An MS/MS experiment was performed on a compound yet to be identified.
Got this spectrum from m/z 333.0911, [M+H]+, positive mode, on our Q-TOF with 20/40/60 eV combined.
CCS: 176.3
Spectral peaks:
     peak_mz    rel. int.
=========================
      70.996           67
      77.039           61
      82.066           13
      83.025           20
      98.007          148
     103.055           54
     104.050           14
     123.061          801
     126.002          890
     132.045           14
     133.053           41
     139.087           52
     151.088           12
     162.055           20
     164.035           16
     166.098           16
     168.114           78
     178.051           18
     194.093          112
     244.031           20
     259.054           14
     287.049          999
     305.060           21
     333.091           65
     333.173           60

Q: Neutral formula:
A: C16H16N2O4S
Q: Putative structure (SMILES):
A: CCOC(=O)c1ccc2c(c1)N(C(=O)c1scnc1C)CCO2
